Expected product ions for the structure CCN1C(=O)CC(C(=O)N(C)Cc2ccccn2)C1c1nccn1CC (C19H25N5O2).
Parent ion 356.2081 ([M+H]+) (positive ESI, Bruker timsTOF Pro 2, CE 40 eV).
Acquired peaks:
strong (>30%): 138.0556 [C7H8NO2+] 152.1190 [C8H14N3+]
medium (5-30%): 206.1295 [C11H16N3O+] 234.1244 [C12H16N3O2+] 189.0664 [C10H9N2O2+] 133.0766 [C8H9N2+] 97.0766 [C5H9N2+] 149.0717 [C8H9N2O+] 135.0924 [C8H11N2+] 110.0608 [C6H8NO+] 92.0499 [C6H6N+] 163.0877 [C9H11N2O+]
